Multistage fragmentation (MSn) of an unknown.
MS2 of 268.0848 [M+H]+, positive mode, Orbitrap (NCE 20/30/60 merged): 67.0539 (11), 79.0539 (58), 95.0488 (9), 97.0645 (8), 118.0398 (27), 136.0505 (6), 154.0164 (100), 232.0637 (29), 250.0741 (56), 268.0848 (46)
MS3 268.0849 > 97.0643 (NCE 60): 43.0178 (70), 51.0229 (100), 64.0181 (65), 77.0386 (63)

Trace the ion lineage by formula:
C12H15ClN3O2+ -(C6H6ClN3O)-> C6H9O+
Q: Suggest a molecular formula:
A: C12H14ClN3O2
Q: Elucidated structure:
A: OCC1CC(n2ccc3c(Cl)ncnc32)CC1O
Q: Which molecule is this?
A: (1S,2S,4R)-4-(4-Chloro-7H-pyrrolo[2,3-d]pyrimidin-7-yl)-2-(hydroxymethyl)cyclopentan-1-ol
